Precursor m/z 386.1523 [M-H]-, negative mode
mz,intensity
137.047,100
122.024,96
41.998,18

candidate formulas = C20H22FN3O4 (+0.4 ppm), C16H27ClN5O2P (+1.3 ppm), C16H26F4NO3P (+2.4 ppm), C13H19F6N7 (-2.7 ppm), C21H18FN7 (-3.1 ppm); 51 CHNOPSFCl formulas within 5 ppm
formula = C20H22FN3O4
diagnostic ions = 41.998 = cyanate
smiles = COc1cccc(NC(=O)NCC2CC(=O)N(c3ccc(F)cc3)C2)c1OC
instrument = Orbitrap ID-X
collision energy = NCE 60%
